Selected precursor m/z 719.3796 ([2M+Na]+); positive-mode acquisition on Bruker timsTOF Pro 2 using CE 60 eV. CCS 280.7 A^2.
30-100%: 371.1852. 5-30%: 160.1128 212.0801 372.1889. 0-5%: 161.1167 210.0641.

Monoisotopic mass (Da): 348.1950. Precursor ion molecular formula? C42H48N8NaO2+. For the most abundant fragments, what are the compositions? 371.1852 C21H24N4NaO+, 212.0801 C10H11N3NaO+, 210.0641 C10H9N3NaO+, 160.1128 C11H14N+. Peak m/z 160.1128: C11H14N+. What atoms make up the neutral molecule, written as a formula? C21H24N4O. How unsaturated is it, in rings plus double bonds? 12. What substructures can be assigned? amide; aniline nitrogen; benzene ring; pyridine; pyrrolidine; imidazole. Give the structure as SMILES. Cc1ccn2cc(C(=O)N(C)Cc3ccccc3N3CCCC3)nc2c1.
